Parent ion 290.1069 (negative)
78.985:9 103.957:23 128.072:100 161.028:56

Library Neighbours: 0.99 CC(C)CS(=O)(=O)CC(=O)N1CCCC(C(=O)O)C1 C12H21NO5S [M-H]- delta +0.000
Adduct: [M-H]-
Candidate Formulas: C12H21NO5S (+0.5 ppm), C11H19FN3O3P (-2.2 ppm), C13H14FN5O2 (+3.5 ppm), C8H20F2N3O4P (-6.1 ppm), C8H17N7O3S (+9.7 ppm); 29 CHNOPSFCl formulas within 10 ppm
Formula: C12H21NO5S
Precursor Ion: C12H20NO5S-
Fragments: 161.028 C6H9O3S-, 128.072 C6H10NO2-, 103.957 C2O3S-, 78.985 CH3O2S-
Groups: carboxylic acid, amide, sulfone, pyrrolidine
Smiles: CC(C)CS(=O)(=O)CC(=O)N1CCC(C)(C(=O)O)C1
Instrument: Bruker timsTOF Pro 2
Collision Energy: 40 eV
Ccs: 164.2
